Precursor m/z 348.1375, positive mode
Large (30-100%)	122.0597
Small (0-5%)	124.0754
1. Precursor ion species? [M+H]+
2. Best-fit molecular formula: C17H21N3O3S
3. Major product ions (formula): 122.0597 C7H8NO+
4. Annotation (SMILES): COc1ccc(CN2CCC(NS(=O)(=O)c3ccccc3)C2)cn1
5. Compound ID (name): N-{1-[(6-METHOXYPYRIDIN-3-YL)METHYL]PYRROLIDIN-3-YL}BENZENESULFONAMIDE
6. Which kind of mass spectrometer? Orbitrap ID-X
7. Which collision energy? 30% (normalized)
